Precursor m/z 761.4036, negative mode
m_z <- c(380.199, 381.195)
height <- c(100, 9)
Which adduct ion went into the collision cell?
[2M-H]-
Neutral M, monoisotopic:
381.2052
Based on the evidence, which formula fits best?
C22H27N3O3
Which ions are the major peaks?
380.199 C22H26N3O3-
MS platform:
Bruker timsTOF Pro 2
Which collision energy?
20 eV
CCS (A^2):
279.6
